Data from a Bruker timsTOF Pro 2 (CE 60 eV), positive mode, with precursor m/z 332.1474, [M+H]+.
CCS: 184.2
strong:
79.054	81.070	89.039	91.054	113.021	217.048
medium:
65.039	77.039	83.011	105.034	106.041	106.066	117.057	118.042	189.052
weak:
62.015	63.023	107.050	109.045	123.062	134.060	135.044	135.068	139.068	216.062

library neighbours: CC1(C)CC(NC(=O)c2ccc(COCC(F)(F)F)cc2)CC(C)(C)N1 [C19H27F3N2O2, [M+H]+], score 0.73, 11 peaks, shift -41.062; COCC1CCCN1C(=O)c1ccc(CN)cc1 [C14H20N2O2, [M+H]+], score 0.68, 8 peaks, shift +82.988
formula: C16H20F3NO3
fragments: 91.054 C7H7+; 89.039 C7H5+; 81.070 C6H9+
smiles: O=C(NC1CCC(O)CC1)c1ccc(COCC(F)(F)F)cc1
